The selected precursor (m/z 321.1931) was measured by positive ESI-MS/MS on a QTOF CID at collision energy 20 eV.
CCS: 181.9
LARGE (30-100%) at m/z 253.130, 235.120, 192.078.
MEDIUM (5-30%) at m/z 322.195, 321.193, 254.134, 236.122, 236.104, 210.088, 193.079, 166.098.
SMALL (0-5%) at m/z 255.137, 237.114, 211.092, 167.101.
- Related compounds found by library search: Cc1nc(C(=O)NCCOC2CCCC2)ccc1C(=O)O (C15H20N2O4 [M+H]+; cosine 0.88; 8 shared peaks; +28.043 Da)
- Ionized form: [M+H]+
- Best-fit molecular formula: C16H24N4O3
- Assign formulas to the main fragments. 253.130 C11H17N4O3+; 236.104 C11H14N3O3+; 235.120 C11H15N4O2+; 192.078 C9H10N3O2+; 166.098 C8H12N3O+
- RDB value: 7
- 2D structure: Cn1cnc2c(c1=O)CCN(C(=O)NCCOC1CCCC1)C2
